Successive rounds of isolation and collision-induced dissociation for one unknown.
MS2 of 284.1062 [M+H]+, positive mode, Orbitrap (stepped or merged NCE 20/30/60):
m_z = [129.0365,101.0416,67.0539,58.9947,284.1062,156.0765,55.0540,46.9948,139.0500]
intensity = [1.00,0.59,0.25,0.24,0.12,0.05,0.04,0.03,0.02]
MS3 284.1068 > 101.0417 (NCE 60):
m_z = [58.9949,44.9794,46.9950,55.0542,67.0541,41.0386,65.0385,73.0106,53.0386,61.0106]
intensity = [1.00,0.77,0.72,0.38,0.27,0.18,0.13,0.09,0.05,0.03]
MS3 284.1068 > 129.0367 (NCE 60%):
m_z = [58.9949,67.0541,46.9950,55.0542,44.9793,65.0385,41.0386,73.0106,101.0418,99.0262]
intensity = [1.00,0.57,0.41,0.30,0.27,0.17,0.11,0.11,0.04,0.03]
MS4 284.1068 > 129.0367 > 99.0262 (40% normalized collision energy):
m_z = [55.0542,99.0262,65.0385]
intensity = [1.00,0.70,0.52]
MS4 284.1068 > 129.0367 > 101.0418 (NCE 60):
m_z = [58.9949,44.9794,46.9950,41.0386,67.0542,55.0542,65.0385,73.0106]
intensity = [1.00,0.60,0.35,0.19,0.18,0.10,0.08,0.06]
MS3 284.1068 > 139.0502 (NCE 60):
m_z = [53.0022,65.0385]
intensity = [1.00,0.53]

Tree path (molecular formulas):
C12H18N3O3S+ -(C7H9N3O3)-> C5H9S+
C12H18N3O3S+ -(C6H9N3O2)-> C6H9OS+ -(CH2O)-> C5H7S+
C12H18N3O3S+ -(C6H9N3O2)-> C6H9OS+ -(CO)-> C5H9S+
C12H18N3O3S+ -(C6H11NOS)-> C6H7N2O2+
Chemical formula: C12H17N3O3S
Top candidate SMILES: O=C(O)c1cc(CCNC(=O)C2CCSCC2)[nH]n1
